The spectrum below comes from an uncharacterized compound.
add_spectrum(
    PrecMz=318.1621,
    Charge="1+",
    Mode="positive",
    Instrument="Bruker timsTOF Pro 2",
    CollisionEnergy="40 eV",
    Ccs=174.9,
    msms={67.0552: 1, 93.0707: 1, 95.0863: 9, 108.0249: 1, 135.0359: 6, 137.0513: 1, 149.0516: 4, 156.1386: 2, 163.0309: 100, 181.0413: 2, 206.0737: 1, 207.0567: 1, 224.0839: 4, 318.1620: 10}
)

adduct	[M+H]+
formula	C17H20FN3O2
smiles	O=C(c1cc2[nH]cnc2cc1F)N1CCOC2(CCCCC2)C1
